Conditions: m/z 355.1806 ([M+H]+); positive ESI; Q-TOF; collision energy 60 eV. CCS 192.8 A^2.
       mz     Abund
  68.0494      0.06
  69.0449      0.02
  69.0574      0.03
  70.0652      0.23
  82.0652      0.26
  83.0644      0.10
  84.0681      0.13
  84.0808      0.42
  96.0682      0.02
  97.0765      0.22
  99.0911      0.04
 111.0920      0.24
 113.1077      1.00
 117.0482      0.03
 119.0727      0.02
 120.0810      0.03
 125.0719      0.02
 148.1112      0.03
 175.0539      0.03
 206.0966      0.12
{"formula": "C16H26N4O3S", "smiles": "CCc1ccc(NC(=O)C(C)N2CCN(S(=O)(=O)NC)CC2)cc1", "name": "N-(4-ethylphenyl)-2-[4-(methylsulfamoyl)piperazin-1-yl]propanamide"}
